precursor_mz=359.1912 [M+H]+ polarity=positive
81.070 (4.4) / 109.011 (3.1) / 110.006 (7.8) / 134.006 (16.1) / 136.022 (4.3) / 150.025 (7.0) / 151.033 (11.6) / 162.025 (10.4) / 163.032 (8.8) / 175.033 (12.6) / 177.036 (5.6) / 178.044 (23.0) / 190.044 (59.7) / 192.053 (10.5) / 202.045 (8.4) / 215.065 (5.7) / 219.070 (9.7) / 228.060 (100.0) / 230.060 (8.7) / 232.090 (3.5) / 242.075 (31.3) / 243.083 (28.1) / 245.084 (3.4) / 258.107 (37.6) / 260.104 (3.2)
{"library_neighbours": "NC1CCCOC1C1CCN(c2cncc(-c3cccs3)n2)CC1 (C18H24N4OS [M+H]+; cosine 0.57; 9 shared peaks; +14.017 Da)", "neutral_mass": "358.1827", "formula": "C19H26N4OS", "fragments": "258.107 C14H16N3S+, 242.075 C13H12N3S+, 228.060 C12H10N3S+, 190.044 C9H8N3S+, 178.044 C8H8N3S+", "groups": "amide; pyrrolidine; thiophene; pyrimidine", "smiles": "c1c(-c2cccs2)ncnc1N1CC(NC(=O)CC(C)C)C(C)(C)C1", "name": "N-{4,4-dimethyl-1-[6-(thiophen-2-yl)pyrimidin-4-yl]pyrrolidin-3-yl}-3-methylbutanamide", "instrument": "Bruker timsTOF Pro 2", "collision_energy": "60 eV", "ccs": "193.5"}
